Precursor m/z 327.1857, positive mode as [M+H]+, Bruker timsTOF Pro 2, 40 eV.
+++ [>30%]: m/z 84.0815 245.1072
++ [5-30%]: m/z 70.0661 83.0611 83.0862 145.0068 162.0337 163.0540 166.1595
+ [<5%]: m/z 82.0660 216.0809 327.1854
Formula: C15H26N4O2S
Rdbe: 5
Smiles: Cn1nccc1S(=O)(=O)NCC1CCCN1C1CCCCC1
Name: N-[(1-cyclohexylpyrrolidin-2-yl)methyl]-1-methyl-1H-pyrazole-5-sulfonamide
